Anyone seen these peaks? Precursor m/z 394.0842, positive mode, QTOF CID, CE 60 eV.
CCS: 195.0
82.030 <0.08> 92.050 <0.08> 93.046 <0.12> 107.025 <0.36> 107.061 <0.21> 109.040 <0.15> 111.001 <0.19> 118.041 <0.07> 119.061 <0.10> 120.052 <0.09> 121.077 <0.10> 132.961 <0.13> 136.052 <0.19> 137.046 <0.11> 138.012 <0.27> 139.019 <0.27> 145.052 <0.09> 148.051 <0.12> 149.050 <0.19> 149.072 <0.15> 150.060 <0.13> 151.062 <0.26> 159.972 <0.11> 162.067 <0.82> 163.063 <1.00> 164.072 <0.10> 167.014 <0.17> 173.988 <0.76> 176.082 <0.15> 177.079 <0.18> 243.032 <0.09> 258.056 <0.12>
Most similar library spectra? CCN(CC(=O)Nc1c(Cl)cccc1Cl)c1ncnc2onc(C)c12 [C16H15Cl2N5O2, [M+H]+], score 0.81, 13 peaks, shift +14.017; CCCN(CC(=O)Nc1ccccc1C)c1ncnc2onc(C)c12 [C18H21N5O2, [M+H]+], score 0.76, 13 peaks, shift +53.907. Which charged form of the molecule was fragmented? [M+H]+. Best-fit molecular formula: C17H17Cl2N5O2. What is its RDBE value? 11. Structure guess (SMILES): CCCN(CC(=O)Nc1ccc(Cl)cc1Cl)c1ncnc2onc(C)c12.
